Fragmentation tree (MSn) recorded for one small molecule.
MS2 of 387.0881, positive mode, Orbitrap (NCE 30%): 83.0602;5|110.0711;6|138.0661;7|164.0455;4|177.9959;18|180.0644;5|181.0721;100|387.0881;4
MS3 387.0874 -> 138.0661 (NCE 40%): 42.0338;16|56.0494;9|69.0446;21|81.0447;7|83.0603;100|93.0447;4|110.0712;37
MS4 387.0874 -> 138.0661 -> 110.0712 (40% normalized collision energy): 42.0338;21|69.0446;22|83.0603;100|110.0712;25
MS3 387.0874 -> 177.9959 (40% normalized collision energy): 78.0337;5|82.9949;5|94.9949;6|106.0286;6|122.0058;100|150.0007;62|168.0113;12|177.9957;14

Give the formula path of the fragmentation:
C16H15N6O4S+ -(C10H7N3O3S)-> C6H8N3O+ -(CO)-> C5H8N3+
C16H15N6O4S+ -(C8H11N5O2)-> C8H4NO2S+
{"adduct": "[M+H]+", "formula": "C16H14N6O4S", "smiles": "Cn1ccnc1C1(CNC(=O)c2cc3cc[nH]c(=O)c3s2)NC(=O)NC1=O"}
